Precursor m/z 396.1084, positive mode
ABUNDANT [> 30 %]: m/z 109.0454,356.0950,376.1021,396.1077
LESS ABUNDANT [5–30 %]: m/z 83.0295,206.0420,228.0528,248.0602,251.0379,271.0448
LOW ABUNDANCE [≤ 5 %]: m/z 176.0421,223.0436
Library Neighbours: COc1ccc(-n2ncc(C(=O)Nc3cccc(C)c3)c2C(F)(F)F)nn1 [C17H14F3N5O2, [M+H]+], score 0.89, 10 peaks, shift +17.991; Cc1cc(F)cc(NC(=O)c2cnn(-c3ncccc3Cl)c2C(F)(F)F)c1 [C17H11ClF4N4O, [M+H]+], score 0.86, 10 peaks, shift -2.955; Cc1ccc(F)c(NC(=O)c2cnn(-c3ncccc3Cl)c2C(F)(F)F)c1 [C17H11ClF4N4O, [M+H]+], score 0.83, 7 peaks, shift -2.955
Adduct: [M+H]+
Neutral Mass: 395.1005
Candidate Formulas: C14H22F5NO2S2 (-0.2 ppm), C17H13F4N5O2 (+1.5 ppm), C13H24ClF2NO6S (+7.7 ppm); 164 CHNOPSFCl formulas within 10 ppm
Formula: C17H13F4N5O2
Smiles: COc1ccc(-n2ncc(C(=O)Nc3cc(C)cc(F)c3)c2C(F)(F)F)nn1
Instrument: Bruker timsTOF Pro 2
Collision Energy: stepped 20/40/60 eV
Ccs: 189.6
